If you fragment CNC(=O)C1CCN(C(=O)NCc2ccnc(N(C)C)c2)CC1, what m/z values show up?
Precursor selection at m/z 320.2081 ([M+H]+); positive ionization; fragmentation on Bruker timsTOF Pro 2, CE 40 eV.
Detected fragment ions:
masses = [178.098,112.076,84.081,126.092,163.075,136.100,176.082,135.055]
heights = [1000,187,54,45,44,41,38,22]
label = ["C9H12N3O+","C6H10NO+","C5H10N+","C7H12NO+","","C8H12N2+","C9H10N3O+","C7H7N2O+"]
CCS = 171.9
